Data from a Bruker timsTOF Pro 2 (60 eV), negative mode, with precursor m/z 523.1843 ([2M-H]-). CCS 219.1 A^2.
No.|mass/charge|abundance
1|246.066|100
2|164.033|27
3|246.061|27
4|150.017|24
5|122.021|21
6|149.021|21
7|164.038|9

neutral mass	262.0954
fragments	164.033 C8H6NO3-
formula	C13H14N2O4
groups	amide, phenol, methoxy, benzene ring
smiles	o1c(C)nc(C)c1C(=O)Nc1cc(OC)ccc1O
